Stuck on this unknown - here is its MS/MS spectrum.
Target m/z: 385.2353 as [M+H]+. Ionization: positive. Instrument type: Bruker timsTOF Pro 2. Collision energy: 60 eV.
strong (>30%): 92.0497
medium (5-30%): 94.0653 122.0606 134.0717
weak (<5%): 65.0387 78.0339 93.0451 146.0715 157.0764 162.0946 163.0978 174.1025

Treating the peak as [M+H]+ leaves a neutral of 385.2353 - 1.0073 = 384.2280 Da.
Formula: C20H28N6O2, +1.7 ppm, RDBE 10 (one of 51 candidates at 10 ppm).
Fragment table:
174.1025 C10H12N3+, loss of C10H17N3O2
134.0717 C7H8N3+, loss of C13H21N3O2
122.0606 C7H8NO+, loss of C13H21N5O
94.0653 C6H8N+, loss of C14H21N5O2
92.0497 C6H6N+, loss of C14H23N5O2
78.0339 C5H4N+, loss of C15H25N5O2
65.0387 C5H5+, loss of C15H24N6O2
Suggested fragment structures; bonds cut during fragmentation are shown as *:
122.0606 *Cc1cccnc1OC
94.0653 *Cc1cccnc1*
92.0497 *Cc1cccnc1*
78.0339 *c1cccnc1*
So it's COc1ncccc1CNC1CCN(c2nc(C(=O)N(C)C)nc(C)c2C)C1, which fits C20H28N6O2.
